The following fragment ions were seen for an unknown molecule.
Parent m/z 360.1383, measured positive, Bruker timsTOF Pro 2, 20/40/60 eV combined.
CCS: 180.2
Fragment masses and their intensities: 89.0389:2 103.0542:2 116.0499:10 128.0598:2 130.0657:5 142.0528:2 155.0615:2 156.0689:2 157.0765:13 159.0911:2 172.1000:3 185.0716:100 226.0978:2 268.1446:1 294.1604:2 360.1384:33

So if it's [M+H]+, the molecule itself is 360.1383 - 1.0073 = 359.1310 Da.
Of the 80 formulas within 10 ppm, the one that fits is C18H21N3O3S (+1.8 ppm, RDBE 10).
Annotated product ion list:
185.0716 C11H9N2O+, loss of C7H13NO2S
157.0765 C10H9N2+, loss of C8H13NO3S
130.0657 C9H8N+, loss of C9H14N2O3S
Which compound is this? N-(1,1-dioxo-1lambda6-thiolan-3-yl)-4-(5-methyl-1H-pyrazol-1-yl)-N-(prop-2-en-1-yl)benzamide, C18H21N3O3S, SMILES C=CCN(C(=O)c1ccc(-n2nccc2C)cc1)C1CCS(=O)(=O)C1.
